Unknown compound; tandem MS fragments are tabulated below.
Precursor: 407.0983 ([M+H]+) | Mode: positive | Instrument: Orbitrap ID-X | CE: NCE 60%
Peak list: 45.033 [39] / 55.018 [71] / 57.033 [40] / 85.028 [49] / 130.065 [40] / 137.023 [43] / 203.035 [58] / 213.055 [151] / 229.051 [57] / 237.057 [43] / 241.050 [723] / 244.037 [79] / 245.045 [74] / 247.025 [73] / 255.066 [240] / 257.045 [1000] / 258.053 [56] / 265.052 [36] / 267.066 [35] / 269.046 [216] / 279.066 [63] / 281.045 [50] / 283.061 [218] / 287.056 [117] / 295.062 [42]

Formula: C19H18O10
Smiles: C1(CO)OC(c2c(O)cc(O)c3c(=O)c4cc(O)ccc4oc23)C(O)C(O)C1O
Name: Lancerin
Reported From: Polygala tenuifolia, Polygala caudata and 2 more
